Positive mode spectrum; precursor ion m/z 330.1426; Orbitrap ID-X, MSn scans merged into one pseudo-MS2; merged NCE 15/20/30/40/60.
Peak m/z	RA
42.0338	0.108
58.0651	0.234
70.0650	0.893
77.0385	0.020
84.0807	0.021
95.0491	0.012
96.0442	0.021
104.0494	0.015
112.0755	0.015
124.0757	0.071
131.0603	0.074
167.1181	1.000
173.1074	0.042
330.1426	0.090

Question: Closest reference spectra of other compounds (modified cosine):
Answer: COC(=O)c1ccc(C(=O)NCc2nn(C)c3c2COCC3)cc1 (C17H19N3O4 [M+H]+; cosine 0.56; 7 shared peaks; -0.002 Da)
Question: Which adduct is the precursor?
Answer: [M+H]+
Question: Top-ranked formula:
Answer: C15H18F3N3O2
Question: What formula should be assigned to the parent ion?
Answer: C15H19F3N3O2+
Question: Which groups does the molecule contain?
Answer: lactam, tertiary amine, pyridine, trifluoromethyl
Question: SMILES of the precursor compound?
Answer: CN1CC(CN2CC(Oc3ccnc(C(F)(F)F)c3)C2)CC1=O
